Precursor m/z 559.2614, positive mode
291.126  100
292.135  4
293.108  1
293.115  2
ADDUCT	[2M+Na]+
FORMULA	C12H20N4OS
INSTRUMENT	Bruker timsTOF Pro 2
COLLISION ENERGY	stepped 20/40/60 eV
CCS	237.1
